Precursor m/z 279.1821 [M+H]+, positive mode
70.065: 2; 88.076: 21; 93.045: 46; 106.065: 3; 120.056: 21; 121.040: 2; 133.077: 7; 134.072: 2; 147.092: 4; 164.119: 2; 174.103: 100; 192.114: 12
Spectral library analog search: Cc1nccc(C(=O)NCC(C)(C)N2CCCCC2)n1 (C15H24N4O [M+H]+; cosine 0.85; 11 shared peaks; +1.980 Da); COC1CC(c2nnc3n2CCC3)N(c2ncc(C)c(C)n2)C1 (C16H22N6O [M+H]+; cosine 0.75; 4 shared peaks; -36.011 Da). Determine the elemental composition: C14H22N4O2. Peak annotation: 192.114 C10H14N3O+, 174.103 C10H12N3+, 120.056 C6H6N3+, 93.045 C5H5N2+, 88.076 C4H10NO+. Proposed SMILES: Cc1nccc(C(=O)NCC(C)(C)N2CCOCC2)n1. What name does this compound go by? 2-methyl-N-[2-methyl-2-(morpholin-4-yl)propyl]pyrimidine-4-carboxamide. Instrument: Bruker timsTOF Pro 2. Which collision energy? 40 eV. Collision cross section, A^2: 166.2.
